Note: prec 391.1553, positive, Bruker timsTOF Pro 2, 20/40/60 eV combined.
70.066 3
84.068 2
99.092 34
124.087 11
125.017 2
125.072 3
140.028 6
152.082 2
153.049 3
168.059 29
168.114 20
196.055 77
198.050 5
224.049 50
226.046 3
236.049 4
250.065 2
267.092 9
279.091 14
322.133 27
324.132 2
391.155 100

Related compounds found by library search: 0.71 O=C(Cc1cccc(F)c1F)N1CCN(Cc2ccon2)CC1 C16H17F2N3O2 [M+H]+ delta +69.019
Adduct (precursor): [M+H]+
How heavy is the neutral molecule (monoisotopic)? 390.1474
Formula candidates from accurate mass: C17H22N6O3S (+1.6 ppm), C17H22F4N4S (-5.4 ppm), C19H22F4O4 (+6.7 ppm); 131 CHNOPSFCl formulas within 10 ppm
Identify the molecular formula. C17H22N6O3S
Main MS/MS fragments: 322.133 C14H20N5O2S+; 279.091 C12H15N4O2S+; 267.092 C11H15N4O2S+; 196.055 C8H10N3OS+; 168.114 C8H14N3O+; 168.059 C7H10N3S+; 124.087 C6H10N3+; 99.092 C5H11N2+
Which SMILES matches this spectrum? N1(Cc2ccon2)CCN(C(=O)Cc2csc(N3CCCNC3=O)n2)CC1
